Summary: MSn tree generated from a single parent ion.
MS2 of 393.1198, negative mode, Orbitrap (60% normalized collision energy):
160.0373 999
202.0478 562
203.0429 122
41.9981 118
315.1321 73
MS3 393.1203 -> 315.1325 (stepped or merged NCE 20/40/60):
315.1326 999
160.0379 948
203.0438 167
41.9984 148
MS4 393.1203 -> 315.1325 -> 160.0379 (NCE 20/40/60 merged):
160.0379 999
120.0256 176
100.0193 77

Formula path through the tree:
C17H21ClF3N2O3- -(C2H3ClO)-> C15H18F3N2O2- -(C8H13NO2)-> C7H5F3N-
Which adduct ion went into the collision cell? [M+Cl]-
MolecularFormula: C17H21F3N2O3
Output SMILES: CC(=O)Nc1cc(C(=O)NC2CCC(CO)CC2)cc(C(F)(F)F)c1
